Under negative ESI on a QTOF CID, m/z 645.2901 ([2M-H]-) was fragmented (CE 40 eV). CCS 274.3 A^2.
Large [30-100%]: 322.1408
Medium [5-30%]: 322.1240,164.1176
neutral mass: 323.1481
formula: C15H21N3O5
fragments: 322.1408 C15H20N3O5-, 164.1176 C9H14N3-
rdbe: 7
name: 4-methyl-2-{1-[(oxolan-3-yloxy)carbonyl]piperidin-4-yl}-1H-imidazole-5-carboxylic acid
smiles: Cc1nc(C2CCN(C(=O)OC3CCOC3)CC2)[nH]c1C(=O)O
